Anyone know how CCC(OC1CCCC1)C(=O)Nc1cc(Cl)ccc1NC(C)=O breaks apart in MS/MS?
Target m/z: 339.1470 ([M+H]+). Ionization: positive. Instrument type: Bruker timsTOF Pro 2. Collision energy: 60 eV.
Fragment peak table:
| m/z | rel. int. | ion |
|---|---|---|
| 99.0006 | 7 |  |
| 107.0614 | 7 |  |
| 108.0690 | 46 |  |
| 126.0109 | 29 | C6H5ClN+ |
| 141.0219 | 5 | C6H6ClN2+ |
| 143.0375 | 100 | C6H8ClN2+ |
| 167.0379 | 5 | C8H8ClN2+ |
| 193.0539 | 5 | C10H10ClN2+ |
CCS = 263.6
